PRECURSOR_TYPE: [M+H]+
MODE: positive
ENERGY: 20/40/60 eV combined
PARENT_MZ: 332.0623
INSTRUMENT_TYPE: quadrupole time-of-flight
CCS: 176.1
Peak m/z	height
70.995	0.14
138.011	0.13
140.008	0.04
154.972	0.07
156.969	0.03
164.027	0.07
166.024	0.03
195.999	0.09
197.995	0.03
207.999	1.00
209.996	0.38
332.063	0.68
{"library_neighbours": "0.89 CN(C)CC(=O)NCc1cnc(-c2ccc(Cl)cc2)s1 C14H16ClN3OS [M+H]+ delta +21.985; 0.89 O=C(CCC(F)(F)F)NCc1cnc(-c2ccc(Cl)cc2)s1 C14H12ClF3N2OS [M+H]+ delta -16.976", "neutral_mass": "331.0546", "formula": "C16H14ClN3OS", "fragments": "207.999 C10H7ClNS+; 195.999 C9H7ClNS+", "smiles": "c1cc(-c2ncc(CNC(=O)CC3(C#N)CC3)s2)ccc1Cl", "name": "N-{[2-(4-chlorophenyl)-1,3-thiazol-5-yl]methyl}-2-(1-cyanocyclopropyl)acetamide"}
